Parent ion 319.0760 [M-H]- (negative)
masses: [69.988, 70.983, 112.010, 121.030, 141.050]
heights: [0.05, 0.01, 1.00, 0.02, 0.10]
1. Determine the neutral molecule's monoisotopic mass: 320.0831
2. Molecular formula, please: C15H16N2O4S
3. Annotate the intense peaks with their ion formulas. 141.050 C6H9N2S-; 112.010 C4H4N2S-
4. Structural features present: carboxylic acid, amide, benzene ring, thiazole
5. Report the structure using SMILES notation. CCN(C(=O)c1ccc(OCC(=O)O)cc1)c1nc(C)cs1
6. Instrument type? Bruker timsTOF Pro 2
7. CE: 60 eV
8. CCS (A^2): 183.6
